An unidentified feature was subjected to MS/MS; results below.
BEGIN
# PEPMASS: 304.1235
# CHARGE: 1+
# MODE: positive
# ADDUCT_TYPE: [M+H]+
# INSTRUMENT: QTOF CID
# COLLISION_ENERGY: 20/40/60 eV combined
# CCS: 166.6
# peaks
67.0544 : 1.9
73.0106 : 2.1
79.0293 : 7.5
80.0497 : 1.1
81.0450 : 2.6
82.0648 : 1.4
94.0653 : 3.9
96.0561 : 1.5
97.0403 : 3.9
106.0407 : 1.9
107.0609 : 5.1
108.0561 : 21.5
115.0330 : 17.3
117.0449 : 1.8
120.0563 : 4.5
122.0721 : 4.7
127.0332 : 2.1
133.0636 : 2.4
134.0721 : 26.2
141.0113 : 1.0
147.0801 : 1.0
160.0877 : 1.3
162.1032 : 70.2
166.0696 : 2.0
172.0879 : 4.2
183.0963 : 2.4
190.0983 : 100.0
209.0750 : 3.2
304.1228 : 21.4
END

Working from [M+H]+: M = 304.1235 - 1.0073 = 303.1162 Da.
Against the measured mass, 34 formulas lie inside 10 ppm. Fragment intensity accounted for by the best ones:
C11H18FN5O2S -1.0 ppm, 98%
C12H22N3O2PS -2.7 ppm, 98%
C14H17N5OS +2.8 ppm, 100%
C12H19FN3O3P +4.7 ppm, 97%
Fragments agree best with C14H17N5OS, which has 9 rings plus double bonds and a +2.8 ppm error.
Subformula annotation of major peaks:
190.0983 C10H12N3O+, loss of C4H6N2S
162.1032 C9H12N3+, loss of C5H6N2OS
134.0721 C7H8N3+, loss of C7H10N2OS
115.0330 C4H7N2S+, loss of C10H11N3O
108.0561 C5H6N3+, loss of C9H12N2OS
Final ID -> C1C(C(=O)Nc2ncc(C)s2)CCCN1c1cnccn1 | C14H17N5OS
